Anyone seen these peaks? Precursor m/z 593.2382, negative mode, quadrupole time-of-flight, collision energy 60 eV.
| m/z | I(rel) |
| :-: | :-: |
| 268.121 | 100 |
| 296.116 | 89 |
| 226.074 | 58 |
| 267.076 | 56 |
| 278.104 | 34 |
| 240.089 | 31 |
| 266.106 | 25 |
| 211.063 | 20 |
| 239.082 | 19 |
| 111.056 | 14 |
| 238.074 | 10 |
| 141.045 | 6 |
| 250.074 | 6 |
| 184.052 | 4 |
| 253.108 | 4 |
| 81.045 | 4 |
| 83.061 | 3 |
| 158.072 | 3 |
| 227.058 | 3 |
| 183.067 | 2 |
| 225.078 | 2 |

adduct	[2M-H]-
formula	C15H15N5O2
precursor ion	C30H29N10O4-
smiles	O=c1[nH]c(NC2(CO)CC2)nc2c1cnn2-c1ccccc1
name	6-{[1-(hydroxymethyl)cyclopropyl]amino}-1-phenyl-1H,4H,5H-pyrazolo[3,4-d]pyrimidin-4-one
